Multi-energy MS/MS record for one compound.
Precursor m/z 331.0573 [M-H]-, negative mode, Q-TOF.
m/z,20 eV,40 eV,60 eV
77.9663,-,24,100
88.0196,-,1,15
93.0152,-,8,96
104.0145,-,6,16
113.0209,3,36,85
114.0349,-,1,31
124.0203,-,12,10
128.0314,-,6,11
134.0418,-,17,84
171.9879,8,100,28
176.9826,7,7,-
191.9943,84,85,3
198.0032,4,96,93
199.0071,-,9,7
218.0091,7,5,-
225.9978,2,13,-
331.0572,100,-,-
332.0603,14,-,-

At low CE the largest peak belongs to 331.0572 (C13H13F2N2O4S-); by high CE, 77.9663 (NO2S-) is largest.
Anyone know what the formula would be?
C13H14F2N2O4S
Give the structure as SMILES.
O=C1CC(NS(=O)(=O)c2ccc(F)cc2F)C(=O)N1C(C)C
